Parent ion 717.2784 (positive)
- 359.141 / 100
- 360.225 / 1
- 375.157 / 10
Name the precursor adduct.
[2M+H]+
What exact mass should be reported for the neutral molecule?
358.1351
Determine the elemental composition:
C19H22N2O3S
Any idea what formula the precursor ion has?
C38H45N4O6S2+
MS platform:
Bruker timsTOF Pro 2
Collision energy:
20 eV
CCS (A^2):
262.8
